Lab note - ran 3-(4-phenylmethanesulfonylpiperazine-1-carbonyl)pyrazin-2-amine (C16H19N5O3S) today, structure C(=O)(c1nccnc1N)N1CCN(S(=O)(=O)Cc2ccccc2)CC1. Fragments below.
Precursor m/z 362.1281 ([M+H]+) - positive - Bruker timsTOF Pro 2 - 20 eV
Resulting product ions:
mz,Relative,label
91.054,100,C7H7+
113.071,5,C5H9N2O+
165.078,9,C7H9N4O+
186.103,2,
206.104,18,C9H12N5O+
212.081,2,
255.124,7,
298.167,85,
362.128,69,C16H20N5O3S+
CCS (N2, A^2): 178.6
